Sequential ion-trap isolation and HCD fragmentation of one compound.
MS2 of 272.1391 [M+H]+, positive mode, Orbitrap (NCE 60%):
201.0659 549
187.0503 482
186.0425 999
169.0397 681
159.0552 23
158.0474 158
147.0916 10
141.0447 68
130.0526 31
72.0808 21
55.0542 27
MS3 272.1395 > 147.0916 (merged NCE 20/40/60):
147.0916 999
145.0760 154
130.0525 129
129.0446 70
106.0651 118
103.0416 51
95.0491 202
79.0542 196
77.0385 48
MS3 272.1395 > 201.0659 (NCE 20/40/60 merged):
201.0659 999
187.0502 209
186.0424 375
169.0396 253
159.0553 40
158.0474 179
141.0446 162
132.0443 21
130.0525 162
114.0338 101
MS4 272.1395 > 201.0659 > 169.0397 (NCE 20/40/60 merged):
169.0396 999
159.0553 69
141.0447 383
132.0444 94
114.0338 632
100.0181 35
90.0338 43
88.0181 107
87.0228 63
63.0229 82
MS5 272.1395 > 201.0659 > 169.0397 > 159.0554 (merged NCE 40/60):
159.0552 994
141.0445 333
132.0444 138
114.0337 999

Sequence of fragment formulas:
C15H18N3O2+ -(C6H7NO2)-> C9H11N2+
C15H18N3O2+ -(C4H9N)-> C11H9N2O2+ -(CH4O)-> C10H5N2O+
1. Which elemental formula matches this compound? C15H17N3O2
2. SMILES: COc1ccc2cc(NC(=O)N3CCCC3)ccc2n1
